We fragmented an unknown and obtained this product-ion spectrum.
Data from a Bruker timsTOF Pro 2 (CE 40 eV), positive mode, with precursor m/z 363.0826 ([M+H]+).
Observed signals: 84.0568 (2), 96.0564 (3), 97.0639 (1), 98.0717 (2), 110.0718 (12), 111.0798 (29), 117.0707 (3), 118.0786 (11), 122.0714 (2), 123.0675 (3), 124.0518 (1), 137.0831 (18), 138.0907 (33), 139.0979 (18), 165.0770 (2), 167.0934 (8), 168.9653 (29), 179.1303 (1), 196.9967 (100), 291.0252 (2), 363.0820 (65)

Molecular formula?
C16H19BrN4O
What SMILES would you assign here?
Cc1nc2n(n1)CCN(C(=O)C(C)(C)c1cccc(Br)c1)C2
